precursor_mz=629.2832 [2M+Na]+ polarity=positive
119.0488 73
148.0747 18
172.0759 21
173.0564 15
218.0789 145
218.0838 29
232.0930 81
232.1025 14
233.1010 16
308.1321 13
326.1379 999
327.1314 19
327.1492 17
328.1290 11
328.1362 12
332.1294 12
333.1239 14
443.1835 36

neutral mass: 303.1471
formula: C17H21NO4
precursor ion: C34H42N2NaO8+
smiles: CC(COc1ccccc1)(NC(=O)C1CC1C1CC1)C(=O)O
name: 2-({[1,1'-bi(cyclopropane)]-2-yl}formamido)-2-methyl-3-phenoxypropanoic acid
instrument: Bruker timsTOF Pro 2
collision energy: 40 eV
ccs: 244.7
